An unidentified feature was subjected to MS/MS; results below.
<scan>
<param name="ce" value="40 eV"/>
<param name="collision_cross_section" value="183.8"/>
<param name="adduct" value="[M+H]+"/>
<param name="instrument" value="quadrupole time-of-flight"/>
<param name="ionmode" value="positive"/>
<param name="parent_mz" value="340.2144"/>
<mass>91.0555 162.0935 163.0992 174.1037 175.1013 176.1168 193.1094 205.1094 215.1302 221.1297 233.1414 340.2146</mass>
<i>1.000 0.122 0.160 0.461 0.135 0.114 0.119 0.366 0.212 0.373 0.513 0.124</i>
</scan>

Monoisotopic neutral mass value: 339.2059. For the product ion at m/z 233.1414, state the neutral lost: C7H9N. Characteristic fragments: 91.0555 = benzyl/tropylium. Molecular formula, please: C19H25N5O. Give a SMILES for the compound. C1CC(NCc2ccccc2)CN1c1nc(C(=O)NC)nc(C)c1C.
